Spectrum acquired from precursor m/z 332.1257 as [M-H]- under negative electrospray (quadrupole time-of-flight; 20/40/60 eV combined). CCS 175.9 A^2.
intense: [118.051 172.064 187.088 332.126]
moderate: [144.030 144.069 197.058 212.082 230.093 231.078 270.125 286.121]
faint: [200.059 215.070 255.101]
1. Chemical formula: C16H19N3O5
2. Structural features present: carboxylic acid; amide; alcohol; methoxy; benzene ring; imidazole
3. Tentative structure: c1(-c2cccc(OC)c2)nc(C(=O)NCC(C)(O)C(=O)O)c(C)[nH]1
